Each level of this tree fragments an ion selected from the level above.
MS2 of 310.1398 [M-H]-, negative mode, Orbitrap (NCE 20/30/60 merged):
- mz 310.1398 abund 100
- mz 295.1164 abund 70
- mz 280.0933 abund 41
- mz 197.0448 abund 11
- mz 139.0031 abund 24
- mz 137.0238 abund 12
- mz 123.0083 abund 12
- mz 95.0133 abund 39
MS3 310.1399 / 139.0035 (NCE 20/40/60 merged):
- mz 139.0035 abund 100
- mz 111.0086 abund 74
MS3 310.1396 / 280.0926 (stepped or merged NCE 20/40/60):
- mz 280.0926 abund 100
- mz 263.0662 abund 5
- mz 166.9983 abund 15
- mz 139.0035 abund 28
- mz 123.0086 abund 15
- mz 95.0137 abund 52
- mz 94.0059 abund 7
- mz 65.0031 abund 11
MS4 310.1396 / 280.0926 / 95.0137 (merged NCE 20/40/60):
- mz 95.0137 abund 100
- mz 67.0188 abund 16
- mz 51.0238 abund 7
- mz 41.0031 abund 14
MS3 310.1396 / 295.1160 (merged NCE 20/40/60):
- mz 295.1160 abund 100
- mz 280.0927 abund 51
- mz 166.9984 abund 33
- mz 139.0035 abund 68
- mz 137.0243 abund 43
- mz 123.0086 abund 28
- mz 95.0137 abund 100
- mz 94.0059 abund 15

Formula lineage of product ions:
C14H20N3O5-, minus C2H6 gives C12H14N3O5-
C14H20N3O5-, minus CH3 gives C13H17N3O5-
formula	C14H21N3O5
smiles	COc1cc(C(=O)OCCCCN=C(N)N)cc(OC)c1O
name	Leonurine
main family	Lamiaceae
